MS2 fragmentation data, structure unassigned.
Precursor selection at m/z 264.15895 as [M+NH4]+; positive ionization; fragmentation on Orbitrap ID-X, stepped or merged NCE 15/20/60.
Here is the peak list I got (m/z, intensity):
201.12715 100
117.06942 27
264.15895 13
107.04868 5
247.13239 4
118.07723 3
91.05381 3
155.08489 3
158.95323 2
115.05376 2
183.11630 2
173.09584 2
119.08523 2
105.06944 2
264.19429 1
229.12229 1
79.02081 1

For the [M+NH4]+ case the neutral comes to 264.15895 - 18.0338 = 246.1251 Da.
Against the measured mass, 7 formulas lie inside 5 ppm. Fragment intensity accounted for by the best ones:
C10H19ClN4O +1.6 ppm, 1%
C15H18O3 -1.9 ppm, 31%
C9H19N4O2P +2.3 ppm, 3%
C8H15FN6O2 +4.4 ppm, 23%
C8H18N6OS -4.7 ppm, 4%
With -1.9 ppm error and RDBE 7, C15H18O3 fits the fragments better than the alternatives.
Can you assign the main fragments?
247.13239 C15H19O3+, loss of ammonia from the adduct (H3N)
201.12715 C14H17O+, loss of CH5NO2
118.07723 C9H10+, loss of C6H12NO3
117.06942 C9H9+, loss of C6H13NO3
107.04868 C7H7O+, loss of C8H15NO2
Q: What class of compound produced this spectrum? Phenylpropanoids and polyketides / Phenylpropanoic acids
Here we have Loxoprofen, C15H18O3, whose SMILES is CC(C(=O)O)c1ccc(CC2CCCC2=O)cc1.
